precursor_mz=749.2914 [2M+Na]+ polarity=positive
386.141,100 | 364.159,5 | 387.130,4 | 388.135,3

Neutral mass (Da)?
363.1504
Which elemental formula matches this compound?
C19H25NO4S
Assign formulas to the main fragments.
386.141 C19H25NNaO4S+
What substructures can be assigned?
sulfonamide, benzene ring
Identify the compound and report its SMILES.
CCOc1ccc(OCC)c(S(=O)(=O)N(CC)Cc2ccccc2)c1
Identify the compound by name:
N-benzyl-2,5-diethoxy-N-ethylbenzene-1-sulfonamide
MS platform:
Bruker timsTOF Pro 2
CE:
40 eV
CCS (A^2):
264.0
